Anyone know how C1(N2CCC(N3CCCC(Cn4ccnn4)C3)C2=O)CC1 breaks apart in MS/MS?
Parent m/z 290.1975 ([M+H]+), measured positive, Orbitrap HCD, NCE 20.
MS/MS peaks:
56.0493 24 C3H6N+
70.0648 29 C4H8N+
124.1117 66 C8H14N+
125.1071 43 C7H13N2+
139.1227 30 C8H15N2+
153.1019 20 C8H13N2O+
167.1178 252 C9H15N2O+
193.1447 236 C10H17N4+
194.1292 28
205.1341 48 C12H17N2O+
207.1491 42 C12H19N2O+
219.1492 119 C13H19N2O+
221.1649 425 C13H21N2O+
262.1930 32
290.1976 999 C15H24N5O+
